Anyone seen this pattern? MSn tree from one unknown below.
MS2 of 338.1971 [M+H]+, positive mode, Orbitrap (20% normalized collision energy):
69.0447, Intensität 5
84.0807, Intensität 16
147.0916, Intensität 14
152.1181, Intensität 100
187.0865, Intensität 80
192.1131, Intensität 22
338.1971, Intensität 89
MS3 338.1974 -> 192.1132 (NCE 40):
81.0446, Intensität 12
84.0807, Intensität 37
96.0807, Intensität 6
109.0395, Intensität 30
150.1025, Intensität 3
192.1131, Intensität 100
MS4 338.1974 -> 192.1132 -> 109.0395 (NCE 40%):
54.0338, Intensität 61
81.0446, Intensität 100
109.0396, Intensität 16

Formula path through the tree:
C19H24N5O+ -(C9H10N2)-> C10H14N3O+
Elemental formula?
C19H23N5O
Top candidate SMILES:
C(=O)(Cn1c(CC)nc2ccccc21)N1CCCCC1c1ncc[nH]1
